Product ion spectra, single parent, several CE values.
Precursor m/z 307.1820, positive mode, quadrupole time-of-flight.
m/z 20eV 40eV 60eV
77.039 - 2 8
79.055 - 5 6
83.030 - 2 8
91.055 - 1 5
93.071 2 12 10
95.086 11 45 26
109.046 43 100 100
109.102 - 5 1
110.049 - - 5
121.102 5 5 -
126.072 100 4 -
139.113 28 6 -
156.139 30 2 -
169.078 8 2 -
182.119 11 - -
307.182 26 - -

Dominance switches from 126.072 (C7H9FN+) to 109.046 (C7H6F+) across the collision energy range.
1. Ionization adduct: [M+H]+
2. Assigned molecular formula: C17H23FN2O2
3. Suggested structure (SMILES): c1(CNC(=O)NC2CCCC23CCOCC3)ccccc1F
